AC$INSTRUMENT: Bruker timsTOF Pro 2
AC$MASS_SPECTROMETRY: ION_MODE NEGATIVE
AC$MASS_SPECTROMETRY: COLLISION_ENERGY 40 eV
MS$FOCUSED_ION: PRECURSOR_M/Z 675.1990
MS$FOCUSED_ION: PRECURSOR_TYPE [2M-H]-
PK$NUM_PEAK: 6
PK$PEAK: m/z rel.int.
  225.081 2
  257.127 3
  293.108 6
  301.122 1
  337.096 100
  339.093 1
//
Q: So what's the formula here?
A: C16H19ClN2O4
Q: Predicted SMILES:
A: CC(C)N(C)C(=O)c1ccc(Cl)c(NC(=O)C2CC2C(=O)O)c1
Q: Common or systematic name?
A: rac-(1R,2R)-2-({2-chloro-5-[methyl(propan-2-yl)carbamoyl]phenyl}carbamoyl)cyclopropane-1-carboxylic acid
